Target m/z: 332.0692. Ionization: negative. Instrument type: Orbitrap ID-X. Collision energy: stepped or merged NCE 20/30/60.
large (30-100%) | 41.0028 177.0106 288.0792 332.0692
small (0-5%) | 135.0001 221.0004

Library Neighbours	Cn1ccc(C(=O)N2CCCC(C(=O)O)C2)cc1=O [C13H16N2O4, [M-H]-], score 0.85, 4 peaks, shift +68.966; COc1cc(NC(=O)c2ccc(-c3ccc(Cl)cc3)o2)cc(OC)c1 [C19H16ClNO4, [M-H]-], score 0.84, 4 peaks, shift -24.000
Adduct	[M-H]-
Candidate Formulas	C14H18F2NO2PS (+0.3 ppm), C17H16ClNO4 (-0.9 ppm), C11H16F4NO4P (+3.5 ppm), C18H11F4NO (-3.6 ppm), C10H13ClFN7O3 (+3.7 ppm); 39 CHNOPSFCl formulas within 5 ppm
Formula	C17H16ClNO4
Precursor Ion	C17H15ClNO4-
Fragments	288.0792 C16H15ClNO2-; 177.0106 C10H6ClO-; 41.0028 C2HO-
Neutral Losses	CO2 (carbon dioxide) to 288.0792
Smiles	C1CCN(C(=O)c2ccc(-c3ccccc3Cl)o2)CC1C(=O)O
